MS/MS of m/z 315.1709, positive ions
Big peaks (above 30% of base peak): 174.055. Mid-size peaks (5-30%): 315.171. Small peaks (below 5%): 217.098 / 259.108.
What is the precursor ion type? [M+H]+
Formulas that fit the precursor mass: C11H22N8OS (-0.3 ppm), C10H24ClFN6O2 (+0.9 ppm), C13H25F3N2OS (-1.1 ppm), C18H22N2O3 (+1.8 ppm), C16H27O4P (-3.4 ppm); 18 CHNOPSFCl formulas within 5 ppm
Suggest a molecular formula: C18H22N2O3
Interpreted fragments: 174.055 C10H8NO2+
Structure, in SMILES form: COc1c(C(=O)N2CCOCC2CC2CC2)[nH]c2ccccc12
Instrument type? Orbitrap ID-X
CE: NCE 20
